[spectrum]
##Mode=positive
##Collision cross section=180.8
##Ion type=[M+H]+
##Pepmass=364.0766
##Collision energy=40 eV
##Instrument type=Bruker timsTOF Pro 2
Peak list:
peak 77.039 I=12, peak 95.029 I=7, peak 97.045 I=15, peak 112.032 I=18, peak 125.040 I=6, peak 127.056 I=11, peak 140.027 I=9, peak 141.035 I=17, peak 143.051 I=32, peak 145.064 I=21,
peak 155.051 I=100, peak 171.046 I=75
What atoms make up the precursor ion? C16H15FN3O4S+. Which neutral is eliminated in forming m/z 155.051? C8H7N3O2S. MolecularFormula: C16H14FN3O4S. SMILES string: COc1cc(F)c(S(=O)(=O)Nc2cnc3ccccc3n2)cc1OC.
